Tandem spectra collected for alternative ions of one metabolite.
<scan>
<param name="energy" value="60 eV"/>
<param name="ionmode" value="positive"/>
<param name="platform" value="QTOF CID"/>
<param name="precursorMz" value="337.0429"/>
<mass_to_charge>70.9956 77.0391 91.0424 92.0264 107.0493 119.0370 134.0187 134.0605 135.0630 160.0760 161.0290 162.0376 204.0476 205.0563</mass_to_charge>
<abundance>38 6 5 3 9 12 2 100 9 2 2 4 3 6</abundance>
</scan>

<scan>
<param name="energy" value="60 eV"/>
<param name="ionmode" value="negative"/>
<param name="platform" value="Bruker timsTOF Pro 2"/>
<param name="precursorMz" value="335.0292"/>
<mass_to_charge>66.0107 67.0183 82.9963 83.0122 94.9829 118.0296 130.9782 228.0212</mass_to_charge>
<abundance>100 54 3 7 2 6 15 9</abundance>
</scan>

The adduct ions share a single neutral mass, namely 336.0356 from 337.0429 as [M+H]+; 336.0365 from 335.0292 as [M-H]-.
FORMULA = C13H12N4O3S2
FRAGMENTS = from the [M+H]+ precursor, 204.0476 C11H10NOS+, 162.0376 C9H8NS+, 107.0493 C7H7O+, 77.0391 C6H5+
SMILES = C(c1csc(-c2cccc(OC)c2)n1)S(=O)(=O)c1nnc[nH]1
NAME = 3-{[2-(3-methoxyphenyl)-1,3-thiazol-4-yl]methanesulfonyl}-4H-1,2,4-triazole
